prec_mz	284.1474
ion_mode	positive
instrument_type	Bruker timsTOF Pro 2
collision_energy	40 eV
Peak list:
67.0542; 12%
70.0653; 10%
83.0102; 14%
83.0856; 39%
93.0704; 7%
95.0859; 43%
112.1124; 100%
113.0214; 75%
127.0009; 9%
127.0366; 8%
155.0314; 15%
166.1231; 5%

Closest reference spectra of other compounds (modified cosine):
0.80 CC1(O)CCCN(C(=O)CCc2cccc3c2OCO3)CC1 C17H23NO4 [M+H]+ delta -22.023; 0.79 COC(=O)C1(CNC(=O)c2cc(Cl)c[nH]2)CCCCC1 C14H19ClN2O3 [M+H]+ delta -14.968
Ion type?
[M+H]+
Determine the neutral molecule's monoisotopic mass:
283.1395
Formula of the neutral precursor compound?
C12H20F3NO3
Which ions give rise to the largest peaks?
155.0314 C5H6F3O2+; 113.0214 C3H4F3O+; 112.1124 C7H14N+; 95.0859 C7H11+; 83.0856 C6H11+; 83.0102 C2H2F3+; 70.0653 C4H8N+; 67.0542 C5H7+
Detected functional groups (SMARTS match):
amide; alcohol; trifluoromethyl
2D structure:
CC1(O)CCCN(C(=O)CCOCC(F)(F)F)CC1
